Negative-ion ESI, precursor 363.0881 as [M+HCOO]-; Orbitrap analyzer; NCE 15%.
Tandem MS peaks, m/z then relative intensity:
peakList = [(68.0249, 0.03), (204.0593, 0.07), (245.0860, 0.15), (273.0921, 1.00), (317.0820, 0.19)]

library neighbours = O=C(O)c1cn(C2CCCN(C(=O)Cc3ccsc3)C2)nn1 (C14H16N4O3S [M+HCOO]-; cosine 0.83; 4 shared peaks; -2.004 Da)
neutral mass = 318.0899
candidate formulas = C13H14N6O2S (0.0 ppm), C18H16F2OS (+2.8 ppm), C8H14F4N6OS (+4.1 ppm), C11H21Cl2FN2O3 (-4.5 ppm); 36 CHNOPSFCl formulas within 5 ppm
formula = C13H14N6O2S
fragments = 317.0820 C13H13N6O2S-; 273.0921 C12H13N6S-; 204.0593 C10H10N3S-
rdbe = 10
smiles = c1nc(NCCn2cc(C(=O)O)nn2)c2cc(CC)sc2n1
